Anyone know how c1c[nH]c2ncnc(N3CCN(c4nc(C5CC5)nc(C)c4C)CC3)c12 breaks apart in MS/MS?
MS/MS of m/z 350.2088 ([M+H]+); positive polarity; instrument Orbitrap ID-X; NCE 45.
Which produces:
44.0494  3%
161.0820  17%
164.1182  5%
176.1182  4%
187.0978  100%
190.1338  36%
350.2087  4%
